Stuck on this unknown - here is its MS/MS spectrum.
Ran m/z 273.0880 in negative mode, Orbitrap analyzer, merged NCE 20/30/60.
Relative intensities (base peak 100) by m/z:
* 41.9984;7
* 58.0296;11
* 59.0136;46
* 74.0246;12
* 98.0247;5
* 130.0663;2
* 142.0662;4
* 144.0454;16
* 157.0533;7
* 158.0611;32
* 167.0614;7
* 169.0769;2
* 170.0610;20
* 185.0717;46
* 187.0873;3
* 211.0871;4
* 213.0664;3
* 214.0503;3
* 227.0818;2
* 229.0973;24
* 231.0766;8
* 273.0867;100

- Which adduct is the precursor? [M-H]-
- Top-ranked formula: C14H14N2O4
- Tentative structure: CC(=O)NC(Cc1c[nH]c2ccccc(=O)c12)C(=O)O
